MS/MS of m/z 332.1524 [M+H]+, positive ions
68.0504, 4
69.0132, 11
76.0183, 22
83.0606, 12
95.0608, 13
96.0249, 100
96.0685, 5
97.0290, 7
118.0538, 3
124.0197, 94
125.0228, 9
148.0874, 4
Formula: C16H18FN5O2
Precursor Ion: C16H19FN5O2+
Smiles: CN1C(=O)CCC(NC(=O)c2ccncc2F)C1c1ccnn1C
Instrument: Bruker timsTOF Pro 2
Collision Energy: 60 eV
Ccs: 179.0
